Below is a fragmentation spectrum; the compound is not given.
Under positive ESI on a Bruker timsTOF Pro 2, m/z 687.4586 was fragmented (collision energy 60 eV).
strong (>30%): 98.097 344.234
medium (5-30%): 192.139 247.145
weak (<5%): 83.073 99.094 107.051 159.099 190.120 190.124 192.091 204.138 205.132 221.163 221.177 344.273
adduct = [2M+H]+
formula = C20H29N3O2
smiles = C#CC(NC(=O)NCc1ccc(OC2CCN(C)CC2)cc1)C(C)C
name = 3-(4-methylpent-1-yn-3-yl)-1-({4-[(1-methylpiperidin-4-yl)oxy]phenyl}methyl)urea
